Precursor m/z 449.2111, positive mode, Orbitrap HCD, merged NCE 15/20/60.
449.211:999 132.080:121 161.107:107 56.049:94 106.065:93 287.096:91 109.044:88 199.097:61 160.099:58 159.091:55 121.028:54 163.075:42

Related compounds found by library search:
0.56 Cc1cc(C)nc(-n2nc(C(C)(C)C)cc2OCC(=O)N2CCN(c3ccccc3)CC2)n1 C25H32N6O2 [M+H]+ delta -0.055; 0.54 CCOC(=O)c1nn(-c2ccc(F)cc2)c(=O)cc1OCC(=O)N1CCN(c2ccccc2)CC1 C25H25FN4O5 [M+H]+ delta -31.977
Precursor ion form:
[M+H]+
Possible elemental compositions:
C16H32N8O3S2 (-0.1 ppm), C24H28N6OS (-1.6 ppm), C14H33ClN6O8 (-2.3 ppm), C20H36ClF3O3S (+2.8 ppm); 90 CHNOPSFCl formulas within 5 ppm
Q: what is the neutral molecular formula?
C24H28N6OS
Annotated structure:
O=C(Cn1ccnc1-c1ccnc(N2CCSCC2)c1)N1CCN(c2ccccc2)CC1
Which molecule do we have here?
1-(4-PHENYLPIPERAZIN-1-YL)-2-{2-[2-(THIOMORPHOLIN-4-YL)PYRIDIN-4-YL]-1H-IMIDAZOL-1-YL}ETHAN-1-ONE
